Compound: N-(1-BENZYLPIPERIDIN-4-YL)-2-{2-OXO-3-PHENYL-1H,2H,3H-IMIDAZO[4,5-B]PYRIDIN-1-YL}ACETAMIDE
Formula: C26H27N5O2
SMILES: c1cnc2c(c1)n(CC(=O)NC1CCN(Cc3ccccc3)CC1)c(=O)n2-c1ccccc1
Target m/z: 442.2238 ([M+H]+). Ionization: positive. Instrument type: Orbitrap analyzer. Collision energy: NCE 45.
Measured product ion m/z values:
strong (>30%): 91.0540 [C7H7+]
medium (5-30%): 82.0649 [C5H8N+] 174.1277 [C12H16N+] 224.0817 [C13H10N3O+] 314.1286
weak (<5%): 84.0806 [C5H10N+] 359.1499 442.2231 [C26H28N5O2+]
